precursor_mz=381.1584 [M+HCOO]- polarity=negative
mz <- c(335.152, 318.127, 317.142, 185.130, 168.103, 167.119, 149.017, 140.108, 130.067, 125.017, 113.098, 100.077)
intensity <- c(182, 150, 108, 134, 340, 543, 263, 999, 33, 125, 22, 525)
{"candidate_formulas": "C18H25ClN2O2 (-0.8 ppm), C12H20N10S (+2.6 ppm), C12H17FN10O (+9.3 ppm); 41 CHNOPSFCl formulas within 10 ppm", "formula": "C18H25ClN2O2", "precursor_ion": "C19H26ClN2O4-", "fragments": "167.119 C9H15N2O-; 140.108 C8H14NO-; 100.077 C5H10NO-", "smiles": "c1cccc(C2CC2NC(=O)CCCNC(=O)C(C)(C)C)c1Cl", "instrument": "Bruker timsTOF Pro 2", "collision_energy": "40 eV", "ccs": "198.1"}
